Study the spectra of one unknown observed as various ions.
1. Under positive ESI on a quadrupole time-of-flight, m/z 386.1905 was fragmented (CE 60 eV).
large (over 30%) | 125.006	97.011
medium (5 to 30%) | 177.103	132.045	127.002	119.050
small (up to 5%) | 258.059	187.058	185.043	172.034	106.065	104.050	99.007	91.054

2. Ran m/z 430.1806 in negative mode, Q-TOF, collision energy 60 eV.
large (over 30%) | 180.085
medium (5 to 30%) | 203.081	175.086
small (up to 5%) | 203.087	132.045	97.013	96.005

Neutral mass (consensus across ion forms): 385.1832 from 386.1905 as [M+H]+; 385.1824 from 430.1806 as [M+HCOO]-
1. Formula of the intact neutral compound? C21H27N3O2S
2. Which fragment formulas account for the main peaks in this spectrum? from the [M+H]+ precursor, 177.103 C10H13N2O+, 132.045 C8H6NO+, 125.006 C6H5OS+, 119.050 C8H7O+, 97.011 C5H5S+
3. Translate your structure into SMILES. CCNC(=O)c1cccc(CNC(=O)c2ccc(CN3CCCCC3)s2)c1
4. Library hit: N-{[3-(ethylcarbamoyl)phenyl]methyl}-5-[(piperidin-1-yl)methyl]thiophene-2-carboxamide
